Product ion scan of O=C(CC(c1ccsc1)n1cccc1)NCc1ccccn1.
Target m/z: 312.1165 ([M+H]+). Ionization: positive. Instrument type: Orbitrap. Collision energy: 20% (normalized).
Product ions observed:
dominant (above 30% of base peak): 109.0758 [C6H9N2+]	135.0550 [C7H7N2O+]	137.0054 [C7H5OS+]	245.0743 [C13H13N2OS+]
intermediate (5-30%): 162.0370 [C9H8NS+]	227.0637 [C13H11N2S+]	312.1164 [C17H18N3OS+]
minor (below 5%): 110.0599	151.0864 [C8H11N2O+]	203.0637 [C11H11N2S+]	294.1059 [C17H16N3S+]
